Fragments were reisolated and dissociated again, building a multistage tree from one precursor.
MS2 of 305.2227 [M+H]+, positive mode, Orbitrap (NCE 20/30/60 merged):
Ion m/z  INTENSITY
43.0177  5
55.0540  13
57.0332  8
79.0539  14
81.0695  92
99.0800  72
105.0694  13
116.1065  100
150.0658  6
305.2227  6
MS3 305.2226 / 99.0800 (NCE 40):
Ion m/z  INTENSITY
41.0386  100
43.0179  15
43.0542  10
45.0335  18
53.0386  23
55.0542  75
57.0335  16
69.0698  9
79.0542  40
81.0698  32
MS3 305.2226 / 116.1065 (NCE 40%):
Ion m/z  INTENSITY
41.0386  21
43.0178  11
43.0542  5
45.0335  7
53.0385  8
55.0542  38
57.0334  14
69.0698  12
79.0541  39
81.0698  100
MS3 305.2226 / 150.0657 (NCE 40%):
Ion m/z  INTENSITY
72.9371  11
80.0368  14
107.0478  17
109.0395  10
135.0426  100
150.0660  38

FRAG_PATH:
C18H29N2O2+, minus C12H18N2O gives C6H11O+
C18H29N2O2+, minus C12H15NO gives C6H14NO+
{"formula": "C18H28N2O2", "smiles": "Cc1ccccc1C(C)(C)CNC(=O)NC1CCCOCC1"}
